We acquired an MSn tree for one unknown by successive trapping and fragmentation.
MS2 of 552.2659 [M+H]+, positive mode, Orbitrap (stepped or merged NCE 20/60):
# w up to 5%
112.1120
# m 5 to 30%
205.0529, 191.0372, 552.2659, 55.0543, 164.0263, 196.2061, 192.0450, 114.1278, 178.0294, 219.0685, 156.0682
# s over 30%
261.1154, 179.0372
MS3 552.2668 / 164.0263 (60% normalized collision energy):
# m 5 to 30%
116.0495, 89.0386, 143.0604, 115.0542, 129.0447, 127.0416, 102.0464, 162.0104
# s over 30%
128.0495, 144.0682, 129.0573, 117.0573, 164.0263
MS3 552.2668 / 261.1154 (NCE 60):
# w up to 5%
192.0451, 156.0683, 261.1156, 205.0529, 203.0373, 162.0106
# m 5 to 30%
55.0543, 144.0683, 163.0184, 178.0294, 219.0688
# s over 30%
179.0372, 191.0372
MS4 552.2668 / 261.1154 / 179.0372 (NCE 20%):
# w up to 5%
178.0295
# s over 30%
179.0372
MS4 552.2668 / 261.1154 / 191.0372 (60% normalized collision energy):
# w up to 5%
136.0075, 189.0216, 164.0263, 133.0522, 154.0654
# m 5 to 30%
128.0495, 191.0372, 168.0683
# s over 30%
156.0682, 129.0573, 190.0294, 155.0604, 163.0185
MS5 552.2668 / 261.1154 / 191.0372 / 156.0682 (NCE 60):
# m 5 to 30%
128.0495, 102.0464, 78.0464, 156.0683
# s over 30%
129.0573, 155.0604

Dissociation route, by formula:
C31H40Cl2N5+, minus C22H33ClN4 gives C9H7ClN+
C31H40Cl2N5+, minus C16H22ClN3 gives C15H18ClN2+, minus C6H10 gives C9H8ClN2+
C31H40Cl2N5+, minus C16H22ClN3 gives C15H18ClN2+, minus C5H10 gives C10H8ClN2+, minus Cl gives C10H8N2+
Which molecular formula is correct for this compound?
C31H39Cl2N5
Tentative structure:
CN(CCCCCCNc1ccnc2cc(Cl)ccc12)CCCCCCNc1ccnc2cc(Cl)ccc12
